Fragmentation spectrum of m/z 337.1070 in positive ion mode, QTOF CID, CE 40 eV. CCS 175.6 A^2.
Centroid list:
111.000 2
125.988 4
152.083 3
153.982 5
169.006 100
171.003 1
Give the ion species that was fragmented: [M+H]+. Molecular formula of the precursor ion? C15H18ClN4O3+. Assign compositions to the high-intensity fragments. 169.006 C8H6ClO2+. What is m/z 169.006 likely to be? C8H6ClO2+. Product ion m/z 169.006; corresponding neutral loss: C7H12N4O. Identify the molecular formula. C15H17ClN4O3. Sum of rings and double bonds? 9. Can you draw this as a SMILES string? c1(Cl)cccc(OC)c1C(=O)NCC1CCC(c2ncn[nH]2)O1.
